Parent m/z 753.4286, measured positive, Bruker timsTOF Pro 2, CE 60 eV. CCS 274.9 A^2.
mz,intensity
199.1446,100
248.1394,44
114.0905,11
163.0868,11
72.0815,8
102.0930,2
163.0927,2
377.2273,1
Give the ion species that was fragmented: [2M+H]+. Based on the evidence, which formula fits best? C19H28N4O4. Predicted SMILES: CCN(CC(=O)Nc1ccc(NC(C)=O)cc1)CC(=O)N1CCOC(C)C1. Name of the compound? N-(4-acetamidophenyl)-2-{ethyl[2-(2-methylmorpholin-4-yl)-2-oxoethyl]amino}acetamide.
